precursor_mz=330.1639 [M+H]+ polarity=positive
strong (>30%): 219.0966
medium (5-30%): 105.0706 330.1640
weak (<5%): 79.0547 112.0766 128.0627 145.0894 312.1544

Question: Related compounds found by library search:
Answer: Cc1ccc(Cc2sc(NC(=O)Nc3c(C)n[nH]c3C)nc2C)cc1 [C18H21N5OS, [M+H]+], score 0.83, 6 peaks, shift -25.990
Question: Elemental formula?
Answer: C18H23N3OS
Question: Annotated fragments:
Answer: 219.0966 C12H15N2S+; 112.0766 C6H10NO+; 105.0706 C8H9+
Question: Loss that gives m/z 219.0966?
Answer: C6H9NO
Question: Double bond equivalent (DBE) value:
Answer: 9
Question: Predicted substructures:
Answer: amide; primary amine; benzene ring; thiazole
Question: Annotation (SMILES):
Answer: Cc1ccc(Cc2sc(NC(=O)C3CCC(N)C3)nc2C)cc1
Question: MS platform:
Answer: Bruker timsTOF Pro 2
Question: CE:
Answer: stepped 20/40/60 eV
Question: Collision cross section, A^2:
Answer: 185.4
